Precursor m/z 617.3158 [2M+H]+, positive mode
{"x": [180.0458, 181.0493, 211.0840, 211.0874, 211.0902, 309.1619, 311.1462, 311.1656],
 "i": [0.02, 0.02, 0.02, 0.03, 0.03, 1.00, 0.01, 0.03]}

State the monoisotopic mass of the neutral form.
308.1536
Which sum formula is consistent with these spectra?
C16H21FN2O3
Predicted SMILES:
CC(=O)Nc1ccc(F)c(C(=O)N(C)CC2CCCCO2)c1
Which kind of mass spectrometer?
Bruker timsTOF Pro 2
Energy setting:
40 eV
CCS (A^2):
241.3
